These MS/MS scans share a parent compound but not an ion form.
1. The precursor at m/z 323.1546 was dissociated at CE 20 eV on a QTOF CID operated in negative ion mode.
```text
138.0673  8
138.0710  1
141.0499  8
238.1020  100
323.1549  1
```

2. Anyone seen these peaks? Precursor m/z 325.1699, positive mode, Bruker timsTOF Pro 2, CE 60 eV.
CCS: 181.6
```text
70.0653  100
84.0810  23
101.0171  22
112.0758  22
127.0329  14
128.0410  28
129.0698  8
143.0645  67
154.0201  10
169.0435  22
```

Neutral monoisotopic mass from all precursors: 324.1619 from 323.1546 as [M-H]-; 324.1626 from 325.1699 as [M+H]+.
Which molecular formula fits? C15H24N4O2S. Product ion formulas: from the [M+H]+ precursor, 143.0645 C6H11N2S+, 128.0410 C5H8N2S+, 112.0758 C6H10NO+, 84.0810 C5H10N+, 70.0653 C4H8N+. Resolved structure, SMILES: CC(C)NC(=O)N1CCCC1C(=O)Nc1ncc(C(C)C)s1.
